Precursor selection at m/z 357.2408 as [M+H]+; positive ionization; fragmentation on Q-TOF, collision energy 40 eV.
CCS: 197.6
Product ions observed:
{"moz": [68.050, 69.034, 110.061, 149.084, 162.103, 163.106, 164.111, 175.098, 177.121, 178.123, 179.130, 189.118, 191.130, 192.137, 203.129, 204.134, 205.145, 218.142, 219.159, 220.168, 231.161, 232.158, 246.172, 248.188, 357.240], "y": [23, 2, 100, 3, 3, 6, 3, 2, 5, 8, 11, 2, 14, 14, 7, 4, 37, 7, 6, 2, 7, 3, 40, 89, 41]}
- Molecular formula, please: C19H28N6O
- Proposed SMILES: Cc1noc(C)c1CN1CCN(c2ccnc(N3CCCCC3)n2)CC1
